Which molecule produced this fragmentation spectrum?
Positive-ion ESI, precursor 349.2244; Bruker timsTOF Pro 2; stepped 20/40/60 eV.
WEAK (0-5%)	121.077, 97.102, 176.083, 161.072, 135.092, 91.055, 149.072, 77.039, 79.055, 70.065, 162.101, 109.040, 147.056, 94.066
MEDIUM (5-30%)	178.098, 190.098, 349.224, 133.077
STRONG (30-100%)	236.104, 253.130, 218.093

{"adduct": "[M+H]+", "formula": "C18H28N4O3", "smiles": "CC1CCCC(OCC(=O)N2CCCC(c3cc(C(N)=O)[nH]n3)C2)C1", "name": "3-(1-{2-[(3-methylcyclohexyl)oxy]acetyl}piperidin-3-yl)-1H-pyrazole-5-carboxamide"}
